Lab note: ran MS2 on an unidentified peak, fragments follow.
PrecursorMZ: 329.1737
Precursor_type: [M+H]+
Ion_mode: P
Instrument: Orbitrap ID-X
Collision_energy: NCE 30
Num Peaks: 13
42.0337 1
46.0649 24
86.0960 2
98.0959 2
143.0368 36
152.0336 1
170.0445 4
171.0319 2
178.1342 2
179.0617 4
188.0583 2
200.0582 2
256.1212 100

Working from [M+H]+: M = 329.1737 - 1.0073 = 328.1664 Da.
formula_candidates=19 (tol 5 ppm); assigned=C15H25ClN4O2; error=-0.5 ppm; rdbe=5
What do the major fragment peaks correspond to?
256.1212 C12H19ClN3O+, loss of C3H7NO
143.0368 C6H8ClN2+, loss of C9H18N2O2
46.0649 C2H8N+, loss of C13H18ClN3O2
Parts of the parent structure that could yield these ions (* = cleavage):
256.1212 *C(CC(C)C)NC(=O)Cn1nc(C)c(Cl)c1C
143.0368 *Cn1nc(C)c(Cl)c1C
Correct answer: Cc1c(Cl)c(C)nn1CC(=O)NC(CC(C)C)C(=O)N(C)C with formula C15H25ClN4O2
